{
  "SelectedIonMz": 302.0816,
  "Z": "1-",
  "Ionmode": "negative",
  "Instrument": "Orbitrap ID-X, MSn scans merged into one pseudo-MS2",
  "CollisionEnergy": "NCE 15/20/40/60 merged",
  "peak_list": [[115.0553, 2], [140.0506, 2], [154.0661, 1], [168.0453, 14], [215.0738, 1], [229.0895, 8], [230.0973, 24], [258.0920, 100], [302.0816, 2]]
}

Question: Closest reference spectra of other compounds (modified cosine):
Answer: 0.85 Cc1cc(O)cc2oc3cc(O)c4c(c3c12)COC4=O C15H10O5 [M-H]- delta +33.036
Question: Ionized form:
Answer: [M-H]-
Question: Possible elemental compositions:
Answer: C10H23FNO2PS2 (-1.0 ppm), C19H13NO3 (-2.2 ppm), C11H15ClFN5O2 (-3.1 ppm), C12H13N7OS (-4.5 ppm), C9H14ClF4N5 (+4.9 ppm); 25 CHNOPSFCl formulas within 5 ppm
Question: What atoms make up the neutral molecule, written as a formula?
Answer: C19H13NO3
Question: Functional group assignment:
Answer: carboxylic acid; benzene ring; pyridine; furan
Question: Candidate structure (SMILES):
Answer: Cc1ccc2cc(-c3nc4ccccc4cc3C(=O)O)oc2c1
